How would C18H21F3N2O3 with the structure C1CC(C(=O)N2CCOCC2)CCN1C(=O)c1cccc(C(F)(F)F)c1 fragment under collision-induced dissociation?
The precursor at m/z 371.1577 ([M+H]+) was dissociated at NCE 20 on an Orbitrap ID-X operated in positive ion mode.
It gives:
88.0756 53
173.0213 12
181.1338 3
256.0944 53
284.0896 46
371.1574 100
